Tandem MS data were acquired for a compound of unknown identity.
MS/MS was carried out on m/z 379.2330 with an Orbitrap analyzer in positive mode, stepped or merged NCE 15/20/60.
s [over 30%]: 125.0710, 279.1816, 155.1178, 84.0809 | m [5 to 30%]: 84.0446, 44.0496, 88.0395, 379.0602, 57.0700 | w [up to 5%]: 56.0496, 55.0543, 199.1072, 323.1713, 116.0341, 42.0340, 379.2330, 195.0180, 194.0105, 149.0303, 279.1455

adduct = [M+H]+
precursor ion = C19H31N4O4+
fragments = 279.1816 C14H23N4O2+; 155.1178 C8H15N2O+; 125.0710 C6H9N2O+
neutral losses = C5H8O2 (C5H8O2 (Boc group as isobutene + CO2)) to 279.1816
formula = C19H30N4O4
smiles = Cc1cc(OC2CCN(C(=O)C(C)NC(=O)OC(C)(C)C)CC2)nc(C)n1
